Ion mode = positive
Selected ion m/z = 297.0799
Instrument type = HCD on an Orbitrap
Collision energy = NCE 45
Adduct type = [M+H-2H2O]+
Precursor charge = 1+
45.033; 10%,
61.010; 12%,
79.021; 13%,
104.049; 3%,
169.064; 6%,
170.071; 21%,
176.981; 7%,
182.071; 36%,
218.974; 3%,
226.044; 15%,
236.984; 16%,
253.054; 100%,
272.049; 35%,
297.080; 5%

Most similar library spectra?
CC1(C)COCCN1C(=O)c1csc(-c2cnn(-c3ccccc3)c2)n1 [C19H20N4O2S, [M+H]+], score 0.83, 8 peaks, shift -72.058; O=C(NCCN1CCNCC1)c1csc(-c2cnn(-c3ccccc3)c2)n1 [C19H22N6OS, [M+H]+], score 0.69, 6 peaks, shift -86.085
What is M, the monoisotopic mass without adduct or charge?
332.0928
Formula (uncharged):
C17H17ClN2O3
Peak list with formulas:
45.033 C2H5O+
What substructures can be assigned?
amide; benzene ring; pyridine; aryl chloride
Structure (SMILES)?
Cc1ccc(Cl)cc1NC(=O)c1ccnc(OC2CCOC2)c1
